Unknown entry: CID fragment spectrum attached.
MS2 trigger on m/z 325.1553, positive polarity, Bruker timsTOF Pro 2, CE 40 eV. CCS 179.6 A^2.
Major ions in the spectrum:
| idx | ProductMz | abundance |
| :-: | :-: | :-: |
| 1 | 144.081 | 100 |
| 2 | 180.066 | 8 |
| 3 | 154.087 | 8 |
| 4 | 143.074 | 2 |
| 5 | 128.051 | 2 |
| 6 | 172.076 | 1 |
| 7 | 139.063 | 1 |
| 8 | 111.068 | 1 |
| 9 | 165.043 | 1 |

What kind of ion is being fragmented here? [M+H]+
Neutral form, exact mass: 324.1474
Fragment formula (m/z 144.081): C10H10N+
Which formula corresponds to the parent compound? C19H20N2O3
Number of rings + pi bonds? 11
Assigned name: N-(3,5-dimethoxyphenyl)-2-(1-methyl-1H-indol-3-yl)acetamide
Annotated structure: COc1cc(NC(=O)Cc2cn(C)c3ccccc23)cc(OC)c1
